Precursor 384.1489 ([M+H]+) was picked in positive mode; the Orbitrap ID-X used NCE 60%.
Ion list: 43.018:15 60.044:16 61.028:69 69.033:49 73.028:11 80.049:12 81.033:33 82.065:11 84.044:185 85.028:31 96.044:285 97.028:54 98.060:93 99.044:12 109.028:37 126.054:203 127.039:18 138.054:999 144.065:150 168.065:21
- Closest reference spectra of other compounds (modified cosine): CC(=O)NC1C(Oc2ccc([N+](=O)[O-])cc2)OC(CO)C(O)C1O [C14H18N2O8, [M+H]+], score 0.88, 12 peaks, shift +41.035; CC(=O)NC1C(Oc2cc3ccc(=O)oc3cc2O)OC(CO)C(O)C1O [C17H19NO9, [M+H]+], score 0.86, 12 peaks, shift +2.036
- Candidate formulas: C14H24F2N3O5P (-1.4 ppm), C16H19F2N5O4 (+2.9 ppm), C16H22FN5O3S (-2.9 ppm), C14H25NO11 (-3.0 ppm); 50 CHNOPSFCl formulas within 5 ppm
- Give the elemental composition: C14H25NO11
- Label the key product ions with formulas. 138.054 C7H8NO2+, 126.054 C6H8NO2+, 96.044 C5H6NO+
- What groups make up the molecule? amide; alcohol; glycoside
- Structure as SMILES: CC(=O)NC1C(O)OC(CO)C(OC2OC(CO)C(O)C(O)C2O)C1O
- What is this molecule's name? N-acetyllactosamine
